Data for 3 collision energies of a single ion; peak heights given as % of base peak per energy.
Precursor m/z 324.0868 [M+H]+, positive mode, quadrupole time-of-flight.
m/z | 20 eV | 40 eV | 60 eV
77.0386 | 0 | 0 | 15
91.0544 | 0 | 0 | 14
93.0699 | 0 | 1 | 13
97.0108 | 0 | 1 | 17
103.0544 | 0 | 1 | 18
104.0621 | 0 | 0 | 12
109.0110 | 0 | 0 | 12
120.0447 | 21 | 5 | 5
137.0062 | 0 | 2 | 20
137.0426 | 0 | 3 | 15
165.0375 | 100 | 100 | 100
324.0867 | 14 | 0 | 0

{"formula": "C16H15F2NO2S", "name": "N-[2-(difluoromethoxy)phenyl]-4,5,6,7-tetrahydro-1-benzothiophene-2-carboxamide", "smiles": "O=C(Nc1ccccc1OC(F)F)c1cc2c(s1)CCCC2"}
